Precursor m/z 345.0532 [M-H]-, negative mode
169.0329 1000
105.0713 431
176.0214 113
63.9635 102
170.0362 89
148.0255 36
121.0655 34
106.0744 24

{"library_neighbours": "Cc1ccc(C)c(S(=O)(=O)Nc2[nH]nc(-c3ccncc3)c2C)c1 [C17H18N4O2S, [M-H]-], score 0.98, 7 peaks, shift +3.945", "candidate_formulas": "C14H13F3N2O3S (+1.7 ppm), C22H15ClS (+6.3 ppm), C17H10N6OS (-9.3 ppm); 124 CHNOPSFCl formulas within 10 ppm", "formula": "C14H13F3N2O3S", "fragments": "169.0329 C8H9O2S-; 105.0713 C8H9-; 63.9635 O2S-", "smiles": "Cc1ccc(C)c(S(=O)(=O)Nc2cc(C(F)(F)F)c[nH]c2=O)c1", "instrument": "Bruker timsTOF Pro 2", "collision_energy": "40 eV", "ccs": "166.9"}
